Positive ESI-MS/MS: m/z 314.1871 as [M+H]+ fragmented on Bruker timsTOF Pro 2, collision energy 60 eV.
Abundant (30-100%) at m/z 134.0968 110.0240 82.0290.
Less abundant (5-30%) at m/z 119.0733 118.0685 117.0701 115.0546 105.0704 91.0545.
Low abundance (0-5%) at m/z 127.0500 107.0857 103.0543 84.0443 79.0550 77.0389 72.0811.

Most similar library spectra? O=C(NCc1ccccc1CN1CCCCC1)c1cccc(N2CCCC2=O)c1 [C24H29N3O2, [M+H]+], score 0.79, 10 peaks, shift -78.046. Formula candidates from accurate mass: C18H23N3O2 (+2.5 ppm), C17H28ClNO2 (-3.3 ppm), C15H27ClF3N (+4.5 ppm), C10H27N5O4S (+4.6 ppm), C12H25F2N3O4 (-4.8 ppm); 25 CHNOPSFCl formulas within 10 ppm. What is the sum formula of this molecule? C18H23N3O2. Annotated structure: Cc1cc(C(=O)NCC(C)(C)N2CCc3ccccc3C2)on1.
